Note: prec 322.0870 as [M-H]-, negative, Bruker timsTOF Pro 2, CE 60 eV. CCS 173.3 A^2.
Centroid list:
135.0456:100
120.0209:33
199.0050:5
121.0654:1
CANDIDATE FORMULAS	C14H17N3O4S (+0.9 ppm), C22H13NO2 (-1.1 ppm), C11H18FN3O5S (-2.6 ppm), C10H19ClN5O3P (+8.9 ppm); 64 CHNOPSFCl formulas within 10 ppm
FORMULA	C14H17N3O4S
PRECURSOR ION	C14H16N3O4S-
RDBE	8
NAME	methyl 3-[(1,3,5-trimethyl-1H-pyrazol-4-yl)sulfamoyl]benzoate
SMILES	COC(=O)c1cccc(S(=O)(=O)Nc2c(C)nn(C)c2C)c1
